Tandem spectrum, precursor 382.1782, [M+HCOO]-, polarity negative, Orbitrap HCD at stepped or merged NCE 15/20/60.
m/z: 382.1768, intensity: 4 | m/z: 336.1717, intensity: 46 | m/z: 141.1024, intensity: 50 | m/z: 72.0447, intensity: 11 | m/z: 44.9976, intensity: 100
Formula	C17H24FN3O3
Precursor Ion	C18H25FN3O5-
Fragments	336.1717 C17H23FN3O3-
Groups	amide, urea, benzene ring, piperidine, aryl fluoride
Smiles	CCOc1ccc(CNC(=O)N2CCCC(C(=O)NC)C2)cc1F
